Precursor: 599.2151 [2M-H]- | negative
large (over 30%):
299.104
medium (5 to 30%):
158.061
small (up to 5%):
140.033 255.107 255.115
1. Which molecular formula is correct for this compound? C16H16N2O4
2. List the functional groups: carboxylic acid; amide; benzene ring; pyridine
3. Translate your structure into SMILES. Cc1c(C(=O)NC2CC(C(=O)O)C2)[nH]c(=O)c2ccccc12
4. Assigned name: (1r,3r)-3-(4-methyl-1-oxo-1,2-dihydroisoquinoline-3-amido)cyclobutane-1-carboxylic acid
5. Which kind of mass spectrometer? Bruker timsTOF Pro 2
6. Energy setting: 40 eV
7. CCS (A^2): 233.0
